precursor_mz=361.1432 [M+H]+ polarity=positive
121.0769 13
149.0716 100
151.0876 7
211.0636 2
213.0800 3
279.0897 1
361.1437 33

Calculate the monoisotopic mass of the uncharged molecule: 360.1353. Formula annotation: C18H21ClN4O2. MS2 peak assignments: 213.0800 C10H14ClN2O+, 149.0716 C8H9N2O+, 121.0769 C7H9N2+. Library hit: (1R,2R)-N-[3-chloro-2-(morpholin-4-yl)phenyl]-2-(1-methyl-1H-pyrazol-4-yl)cyclopropane-1-carboxamide. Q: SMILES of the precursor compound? Cn1cc(C2CC2C(=O)Nc2cccc(Cl)c2N2CCOCC2)cn1. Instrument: Bruker timsTOF Pro 2. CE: 20 eV. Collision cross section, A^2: 197.9.
